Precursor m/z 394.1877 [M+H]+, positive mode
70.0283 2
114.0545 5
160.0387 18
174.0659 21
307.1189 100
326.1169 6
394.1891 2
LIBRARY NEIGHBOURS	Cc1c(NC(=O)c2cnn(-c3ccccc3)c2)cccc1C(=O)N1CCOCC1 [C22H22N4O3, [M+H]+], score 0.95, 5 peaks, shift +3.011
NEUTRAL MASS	393.1801
CANDIDATE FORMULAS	C14H28F4N3O3P (0.0 ppm), C20H31Cl2F2N (+0.7 ppm), C21H23N5O3 (+0.8 ppm), C19H25F2N5S (+1.4 ppm), C12H29ClFN5O6 (+3.5 ppm); 41 CHNOPSFCl formulas within 5 ppm
FORMULA	C21H23N5O3
SMILES	Cc1c(NC(=O)c2cnc3c(c2)c(C)nn3C)cccc1C(=O)N1CCOCC1
INSTRUMENT	Orbitrap ID-X
COLLISION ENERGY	NCE 30%
